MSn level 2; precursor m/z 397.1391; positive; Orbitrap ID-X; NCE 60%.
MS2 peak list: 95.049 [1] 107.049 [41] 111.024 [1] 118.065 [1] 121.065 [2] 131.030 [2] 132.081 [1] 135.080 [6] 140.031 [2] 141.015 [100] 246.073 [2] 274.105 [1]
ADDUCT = [M+H]+
FRAGMENTS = 141.015 C7H3F2O+
FORMULA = C19H22F2N2O3S
RDBE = 9
SMILES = CC(CNS(=O)(=O)C(C)C)c1ccc(NC(=O)c2cc(F)cc(F)c2)cc1
